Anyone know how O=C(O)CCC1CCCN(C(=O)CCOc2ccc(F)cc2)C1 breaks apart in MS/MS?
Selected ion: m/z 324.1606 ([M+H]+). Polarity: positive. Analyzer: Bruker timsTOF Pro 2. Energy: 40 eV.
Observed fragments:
95.0860 11
96.0815 62
97.0457 4
123.0814 8
125.0410 16
138.0914 16
140.1077 100
158.1186 8
167.0511 4
212.1288 18
